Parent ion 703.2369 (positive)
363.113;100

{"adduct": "[2M+Na]+", "formula": "C16H18F2N2O4", "fragments": "363.113 C16H18F2N2NaO4+", "instrument": "Bruker timsTOF Pro 2", "collision_energy": "20 eV", "ccs": "251.7"}
